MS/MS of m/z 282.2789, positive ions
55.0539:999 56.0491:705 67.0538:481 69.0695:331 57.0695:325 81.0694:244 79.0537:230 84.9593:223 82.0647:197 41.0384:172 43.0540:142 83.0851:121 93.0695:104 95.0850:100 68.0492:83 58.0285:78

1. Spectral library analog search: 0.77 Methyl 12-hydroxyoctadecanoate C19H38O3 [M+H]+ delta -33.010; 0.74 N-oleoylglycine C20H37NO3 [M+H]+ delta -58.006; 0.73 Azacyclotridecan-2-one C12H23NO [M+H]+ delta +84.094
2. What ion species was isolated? [M+H-H2O]+
3. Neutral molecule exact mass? 299.2824
4. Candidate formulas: C18H37NO2 (-0.8 ppm)
5. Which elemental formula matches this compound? C18H37NO2
6. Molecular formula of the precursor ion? C18H36NO+
7. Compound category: Organic nitrogen compounds > Organonitrogen compounds > Amines
8. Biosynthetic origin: Fatty acids / Sphingolipids / Sphingoid bases
9. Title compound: sphingosine
10. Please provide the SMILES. CCCCCCCCCCCCCC=CC(O)C(N)CO
11. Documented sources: Homo sapiens
12. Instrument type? Orbitrap ID-X
13. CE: NCE 60
